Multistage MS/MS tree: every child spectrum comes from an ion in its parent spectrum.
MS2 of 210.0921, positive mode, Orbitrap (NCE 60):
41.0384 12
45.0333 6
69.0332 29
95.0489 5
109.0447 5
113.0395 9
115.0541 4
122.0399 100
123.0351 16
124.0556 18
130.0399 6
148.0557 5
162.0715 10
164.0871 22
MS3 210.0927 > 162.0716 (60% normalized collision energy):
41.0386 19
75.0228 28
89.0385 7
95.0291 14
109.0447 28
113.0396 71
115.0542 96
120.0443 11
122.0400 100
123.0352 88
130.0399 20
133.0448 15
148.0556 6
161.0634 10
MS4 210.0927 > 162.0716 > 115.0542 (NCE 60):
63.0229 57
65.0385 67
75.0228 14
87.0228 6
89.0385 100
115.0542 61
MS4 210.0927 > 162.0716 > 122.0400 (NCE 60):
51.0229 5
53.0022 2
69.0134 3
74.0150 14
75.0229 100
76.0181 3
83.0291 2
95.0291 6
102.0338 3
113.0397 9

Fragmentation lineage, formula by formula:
C11H13FNO2+ -(CH4O2)-> C10H9FN+ -(CH2FN)-> C9H7+
C11H13FNO2+ -(CH4O2)-> C10H9FN+ -(C3H4)-> C7H5FN+
Question: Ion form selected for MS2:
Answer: [M+H]+
Question: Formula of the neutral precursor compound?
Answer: C11H12FNO2
Question: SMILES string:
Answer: O=C(O)C1CCN(c2ccccc2F)C1
